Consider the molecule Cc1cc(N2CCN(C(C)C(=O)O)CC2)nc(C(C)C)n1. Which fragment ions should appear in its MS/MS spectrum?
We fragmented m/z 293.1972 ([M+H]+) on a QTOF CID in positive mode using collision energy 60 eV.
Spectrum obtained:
- above 30% of base peak: 109.0761, 121.0765, 135.0921, 136.0971, 137.1046, 150.1060, 162.1028, 164.1188, 178.1346, 221.1766
- 5-30%: 151.1236, 163.1103, 192.1497, 205.1455
